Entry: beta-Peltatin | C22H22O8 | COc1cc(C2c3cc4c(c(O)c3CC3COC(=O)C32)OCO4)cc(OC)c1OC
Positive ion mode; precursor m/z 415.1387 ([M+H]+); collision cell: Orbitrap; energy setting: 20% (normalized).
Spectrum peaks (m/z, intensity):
peak_mz   RA
-------------------
145.065   0.06
173.060   0.08
189.055   0.07
203.071   0.25
247.060   1.00
